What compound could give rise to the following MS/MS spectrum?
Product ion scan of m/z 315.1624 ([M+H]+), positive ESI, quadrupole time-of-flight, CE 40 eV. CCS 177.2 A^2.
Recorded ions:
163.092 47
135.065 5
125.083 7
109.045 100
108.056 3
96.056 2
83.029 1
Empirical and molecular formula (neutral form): C17H19FN4O. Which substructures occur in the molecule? amide; aniline nitrogen; benzene ring; pyrimidine; aryl fluoride. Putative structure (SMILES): Nc1ccnc(CNC(=O)C2(c3cccc(F)c3)CCCC2)n1. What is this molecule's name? N-[(4-aminopyrimidin-2-yl)methyl]-1-(3-fluorophenyl)cyclopentane-1-carboxamide.
